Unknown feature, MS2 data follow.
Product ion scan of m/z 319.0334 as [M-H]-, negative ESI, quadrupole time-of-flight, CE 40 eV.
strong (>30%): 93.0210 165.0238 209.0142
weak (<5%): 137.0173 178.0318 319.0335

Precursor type [M-H]-; M(neutral) = 319.0334 + 1.0073 = 320.0407 Da.
Of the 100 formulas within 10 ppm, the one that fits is C13H12N4O2S2 (+1.6 ppm, RDBE 10).
Fragment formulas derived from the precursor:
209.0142 C7H5N4O2S-, loss of C6H6S
165.0238 C6H5N4S-, loss of C7H6O2S
Substructures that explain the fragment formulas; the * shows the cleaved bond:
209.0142 *OC(=O)c1sc(-c2nnc[nH]2)nc1C
165.0238 *c1sc(-c2nnc[nH]2)nc1C
The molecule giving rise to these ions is Cc1nc(-c2nnc[nH]2)sc1C(=O)OCCc1cccs1 (C13H12N4O2S2).
